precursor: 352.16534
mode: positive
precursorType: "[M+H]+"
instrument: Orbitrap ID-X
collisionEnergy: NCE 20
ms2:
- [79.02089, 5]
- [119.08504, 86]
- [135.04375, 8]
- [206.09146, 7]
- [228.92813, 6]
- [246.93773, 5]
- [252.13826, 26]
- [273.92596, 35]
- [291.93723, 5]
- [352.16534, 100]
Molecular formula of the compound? C20H21N3O3. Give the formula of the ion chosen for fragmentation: C20H22N3O3+. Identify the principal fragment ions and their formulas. 252.13826 C17H18NO+; 206.09146 C10H12N3O2+; 119.08504 C9H11+. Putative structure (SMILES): CC(C)(C(=O)Nc1ccc(CC2NC(=O)NC2=O)cc1)c1ccccc1.
